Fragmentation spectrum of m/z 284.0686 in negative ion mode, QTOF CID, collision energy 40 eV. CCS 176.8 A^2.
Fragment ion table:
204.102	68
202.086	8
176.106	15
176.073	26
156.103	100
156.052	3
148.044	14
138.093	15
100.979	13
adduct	[M-H]-
formula	C13H16ClNO4
smiles	O=C(O)CCC1CCCCN1C(=O)c1ccc(Cl)o1
